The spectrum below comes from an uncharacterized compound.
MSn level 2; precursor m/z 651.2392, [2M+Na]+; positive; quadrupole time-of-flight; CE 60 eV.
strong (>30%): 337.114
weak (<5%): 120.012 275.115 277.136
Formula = C15H17F3N2O2
Groups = amide, lactam, benzene ring, trifluoromethyl
Smiles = Cc1ccc(C(=O)NCC2CCCC(=O)N2)cc1C(F)(F)F
Name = 4-methyl-N-{[(2R)-6-oxopiperidin-2-yl]methyl}-3-(trifluoromethyl)benzamide
